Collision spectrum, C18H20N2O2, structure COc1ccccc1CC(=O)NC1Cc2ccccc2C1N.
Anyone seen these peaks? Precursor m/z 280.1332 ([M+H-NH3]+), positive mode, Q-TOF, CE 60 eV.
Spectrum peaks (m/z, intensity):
91.0546 999 C7H7+
105.0691 56 C8H9+
115.0544 240 C9H7+
117.0578 448 C8H7N+
121.0651 58 C8H9O+
130.0655 138 C9H8N+
131.0722 76 C9H9N+
132.0811 367 C9H10N+
